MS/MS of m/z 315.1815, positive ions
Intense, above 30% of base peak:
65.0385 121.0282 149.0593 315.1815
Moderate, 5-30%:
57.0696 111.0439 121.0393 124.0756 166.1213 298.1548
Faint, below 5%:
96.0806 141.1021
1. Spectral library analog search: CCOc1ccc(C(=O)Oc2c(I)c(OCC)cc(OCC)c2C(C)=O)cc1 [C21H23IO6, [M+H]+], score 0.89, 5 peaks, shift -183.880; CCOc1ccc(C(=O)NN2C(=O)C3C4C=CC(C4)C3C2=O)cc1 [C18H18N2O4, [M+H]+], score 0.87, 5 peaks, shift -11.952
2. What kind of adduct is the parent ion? [M+H]+
3. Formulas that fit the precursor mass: C17H22N4O2 (-0.2 ppm), C9H24ClFN8O (-1.1 ppm), C9H26N6O4S (+1.9 ppm), C10H22N10S (-2.3 ppm), C10H19FN10O (+4.7 ppm); 16 CHNOPSFCl formulas within 5 ppm
4. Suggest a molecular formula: C17H22N4O2
5. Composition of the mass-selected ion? C17H23N4O2+
6. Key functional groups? amide; benzene ring; pyrimidine
7. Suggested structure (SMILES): CCOc1ccc(C(=O)NCc2cc(C)nc(N(C)C)n2)cc1
8. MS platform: Orbitrap ID-X, MSn scans merged into one pseudo-MS2
9. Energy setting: merged NCE 20/30/40/60
